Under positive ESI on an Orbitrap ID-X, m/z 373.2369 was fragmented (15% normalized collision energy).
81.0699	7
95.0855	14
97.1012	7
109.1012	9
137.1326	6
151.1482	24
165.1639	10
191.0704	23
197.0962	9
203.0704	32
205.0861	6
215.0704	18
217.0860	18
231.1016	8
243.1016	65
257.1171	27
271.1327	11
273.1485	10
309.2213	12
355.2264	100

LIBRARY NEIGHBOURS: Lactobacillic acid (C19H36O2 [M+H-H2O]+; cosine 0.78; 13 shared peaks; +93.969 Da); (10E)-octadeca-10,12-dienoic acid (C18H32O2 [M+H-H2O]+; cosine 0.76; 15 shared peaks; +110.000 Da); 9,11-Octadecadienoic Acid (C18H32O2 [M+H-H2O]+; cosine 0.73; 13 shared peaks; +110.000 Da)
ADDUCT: [M+H-H2O]+
NEUTRAL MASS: 390.2406
CANDIDATE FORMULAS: C23H34O5 (-1.1 ppm), C24H35FOS (+2.4 ppm), C14H33F3N6OS (+3.4 ppm); 17 CHNOPSFCl formulas within 5 ppm
FORMULA: C23H34O5
FRAGMENTS: 355.2264 C23H31O3+, 257.1171 C16H17O3+, 243.1016 C15H15O3+, 217.0860 C13H13O3+, 215.0704 C13H11O3+, 203.0704 C12H11O3+, 191.0704 C11H11O3+, 151.1482 C11H19+
NEUTRAL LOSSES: H2O (water) to 355.2264
CLASS: Benzenoids > Benzene and substituted derivatives > Phenoxyacetic acid derivatives
SMILES: C1(CCC(O)CCCCC)C(O)CC2Cc3c(cccc3OCC(=O)O)CC21
NAME: Treprostinil
